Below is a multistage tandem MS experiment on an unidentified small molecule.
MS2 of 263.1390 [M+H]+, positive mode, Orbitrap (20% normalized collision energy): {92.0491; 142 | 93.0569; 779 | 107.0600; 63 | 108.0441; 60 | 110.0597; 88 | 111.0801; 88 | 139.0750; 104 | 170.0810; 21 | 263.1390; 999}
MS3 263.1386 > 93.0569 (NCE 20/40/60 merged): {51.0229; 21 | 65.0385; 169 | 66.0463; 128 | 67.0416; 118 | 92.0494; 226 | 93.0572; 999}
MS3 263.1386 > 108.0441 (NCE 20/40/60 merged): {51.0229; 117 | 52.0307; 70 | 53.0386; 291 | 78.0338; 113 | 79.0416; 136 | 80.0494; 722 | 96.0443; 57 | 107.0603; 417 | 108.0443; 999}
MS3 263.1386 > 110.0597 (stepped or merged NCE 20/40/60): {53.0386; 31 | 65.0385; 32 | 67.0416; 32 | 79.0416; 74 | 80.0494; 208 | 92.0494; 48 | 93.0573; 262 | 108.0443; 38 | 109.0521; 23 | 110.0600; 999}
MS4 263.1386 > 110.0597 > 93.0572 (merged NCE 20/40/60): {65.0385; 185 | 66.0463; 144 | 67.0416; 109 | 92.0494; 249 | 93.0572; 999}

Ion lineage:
C14H19N2O3+ -(C8H12NO3)-> C6H7N+
C14H19N2O3+ -(C8H13NO2)-> C6H6NO+
C14H19N2O3+ -(C8H11NO2)-> C6H8NO+ -(HO)-> C6H7N+
formula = C14H18N2O3
smiles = O=C(NOCc1cccnc1)C12CCCC1OCC2
